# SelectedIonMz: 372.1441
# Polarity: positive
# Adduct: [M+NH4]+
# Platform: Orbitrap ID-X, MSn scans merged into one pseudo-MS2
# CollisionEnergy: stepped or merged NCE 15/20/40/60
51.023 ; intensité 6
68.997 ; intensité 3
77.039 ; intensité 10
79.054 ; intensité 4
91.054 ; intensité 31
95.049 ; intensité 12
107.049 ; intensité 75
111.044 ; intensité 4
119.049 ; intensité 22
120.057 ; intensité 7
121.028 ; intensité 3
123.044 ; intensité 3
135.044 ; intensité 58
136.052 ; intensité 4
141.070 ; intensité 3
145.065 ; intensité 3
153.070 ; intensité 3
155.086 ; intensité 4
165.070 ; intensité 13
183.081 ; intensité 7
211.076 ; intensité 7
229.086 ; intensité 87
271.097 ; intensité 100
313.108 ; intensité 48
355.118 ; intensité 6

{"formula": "C20H18O6", "groups": "ester; benzene ring", "smiles": "CC(=O)Oc1ccc(C=Cc2cc(OC(C)=O)cc(OC(C)=O)c2)cc1", "name": "triacetylresveratrol"}
